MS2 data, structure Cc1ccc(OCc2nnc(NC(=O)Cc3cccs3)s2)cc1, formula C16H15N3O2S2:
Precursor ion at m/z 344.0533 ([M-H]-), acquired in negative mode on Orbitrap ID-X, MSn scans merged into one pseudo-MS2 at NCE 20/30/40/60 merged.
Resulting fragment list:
HIGH, > 30 %:
107.0502, 220.0548, 57.9756, 165.0127
MID, 5–30 %:
113.0054, 122.9910, 151.0222, 68.0015, 237.0033, 41.0144, 344.0524, 72.9865, 40.0065, 145.0533
LOW, ≤ 5 %:
106.0424, 94.9961, 92.0268, 97.0118, 139.9924, 96.0040
